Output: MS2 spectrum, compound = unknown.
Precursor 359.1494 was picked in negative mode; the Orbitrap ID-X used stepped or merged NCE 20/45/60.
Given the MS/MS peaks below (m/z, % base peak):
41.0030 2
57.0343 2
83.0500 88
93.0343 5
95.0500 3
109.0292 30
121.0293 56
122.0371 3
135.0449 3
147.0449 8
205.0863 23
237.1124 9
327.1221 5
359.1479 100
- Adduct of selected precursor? [M-H]-
- State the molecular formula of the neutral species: C20H24O6
- Identify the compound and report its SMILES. COC(CCC(=O)CCc1ccc(O)c(O)c1)Cc1ccc(O)c(O)c1
